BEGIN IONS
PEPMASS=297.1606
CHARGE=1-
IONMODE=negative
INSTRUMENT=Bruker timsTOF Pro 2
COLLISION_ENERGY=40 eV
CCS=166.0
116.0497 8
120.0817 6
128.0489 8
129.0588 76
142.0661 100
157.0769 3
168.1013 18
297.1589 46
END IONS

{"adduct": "[M-H]-", "formula": "C18H22N2O2", "smiles": "O=C(CCc1ccc2[nH]ccc2c1)N1CC(C2CCOC2)C1"}
